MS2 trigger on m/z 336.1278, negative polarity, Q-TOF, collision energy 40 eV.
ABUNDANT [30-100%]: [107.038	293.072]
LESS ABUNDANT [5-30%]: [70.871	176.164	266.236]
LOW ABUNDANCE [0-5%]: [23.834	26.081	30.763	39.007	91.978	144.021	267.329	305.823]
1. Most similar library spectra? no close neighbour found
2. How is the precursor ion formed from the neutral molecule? [M-H]-
3. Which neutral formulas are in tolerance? C17H23NO4S (+0.9 ppm), C16H21FN3O2P (-1.4 ppm), C20H20ClN3 (+1.5 ppm), C7H22ClF2N9S (-7.3 ppm), C14H27NO4S2 (-9.1 ppm); 49 CHNOPSFCl formulas within 10 ppm
4. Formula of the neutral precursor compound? C17H23NO4S
5. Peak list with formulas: 293.072 C14H15NO4S-, 107.038 C6H5NO-
6. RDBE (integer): 7
7. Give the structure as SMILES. CC(C)Oc1ccc(NC(=O)C2CC23CCS(=O)(=O)CC3)cc1
